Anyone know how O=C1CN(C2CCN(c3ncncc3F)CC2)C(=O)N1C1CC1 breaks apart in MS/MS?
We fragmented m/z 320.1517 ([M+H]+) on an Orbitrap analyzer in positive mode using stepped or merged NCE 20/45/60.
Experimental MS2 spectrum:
67.0540	44
68.0492	166
126.0460	592
152.0616	94
179.0815	123
180.0931	243
207.1130	42
320.1518	999
